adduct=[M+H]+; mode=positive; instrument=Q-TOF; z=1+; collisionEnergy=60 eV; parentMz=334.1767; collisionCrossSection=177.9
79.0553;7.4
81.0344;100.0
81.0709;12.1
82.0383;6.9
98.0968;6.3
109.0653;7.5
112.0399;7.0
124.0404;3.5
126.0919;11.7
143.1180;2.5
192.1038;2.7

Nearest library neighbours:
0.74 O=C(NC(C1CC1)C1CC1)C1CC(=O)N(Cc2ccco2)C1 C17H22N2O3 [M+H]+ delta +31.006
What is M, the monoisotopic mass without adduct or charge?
333.1689
Candidate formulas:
C10H23N9O2S (-0.4 ppm), C17H23N3O4 (+1.7 ppm), C14H24FN3O5 (-1.7 ppm), C17H23F4NO (-6.5 ppm), C17H24ClN5 (-7.8 ppm); 32 CHNOPSFCl formulas within 10 ppm
Formula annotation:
C17H23N3O4
Major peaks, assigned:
126.0919 C7H12NO+, 109.0653 C7H9O+, 81.0709 C6H9+, 81.0344 C5H5O+, 79.0553 C6H7+
What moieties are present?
amide, lactam, piperidine, furan
SMILES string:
CC1CCC(C(N)=O)CN1C(=O)C1CC(=O)N(Cc2ccco2)C1
